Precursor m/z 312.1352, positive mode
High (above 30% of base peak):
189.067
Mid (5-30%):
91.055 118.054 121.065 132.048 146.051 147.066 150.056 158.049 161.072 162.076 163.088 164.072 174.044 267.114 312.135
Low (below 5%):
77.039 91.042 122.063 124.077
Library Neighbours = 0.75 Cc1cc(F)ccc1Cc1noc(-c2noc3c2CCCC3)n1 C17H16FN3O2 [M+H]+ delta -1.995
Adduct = [M+H]+
Formula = C17H17N3O3
Fragments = 189.067 C10H9N2O2+; 174.044 C9H6N2O2+; 163.088 C9H11N2O+; 161.072 C9H9N2O+; 158.049 C9H6N2O+; 122.063 C7H8NO+; 121.065 C8H9O+; 91.055 C7H7+
Smiles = O(C)c1cccc(Cc2noc(-c3noc4c3CCCC4)n2)c1
Name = 3-{3-[(3-methoxyphenyl)methyl]-1,2,4-oxadiazol-5-yl}-4,5,6,7-tetrahydro-1,2-benzoxazole
Instrument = Bruker timsTOF Pro 2
Collision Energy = 20/40/60 eV combined
Ccs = 175.4
